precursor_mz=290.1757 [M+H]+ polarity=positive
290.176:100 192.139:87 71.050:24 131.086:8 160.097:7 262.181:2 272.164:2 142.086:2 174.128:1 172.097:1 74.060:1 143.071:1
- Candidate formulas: C14H24FNO4 (-1.8 ppm), C17H23NO3 (+2.2 ppm), C7H21F2N7O3 (+3.6 ppm), C12H24ClN5O (+5.1 ppm), C11H24N5O2P (+5.7 ppm); 11 CHNOPSFCl formulas within 10 ppm
- Neutral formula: C17H23NO3
- Which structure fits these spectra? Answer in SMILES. O=C(C1CCCO1)N1CCOC(CCc2ccccc2)C1
- Compound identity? 4-(oxolane-2-carbonyl)-2-(2-phenylethyl)morpholine
- Instrument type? Bruker timsTOF Pro 2
- Which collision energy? 20 eV
- CCS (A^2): 162.9
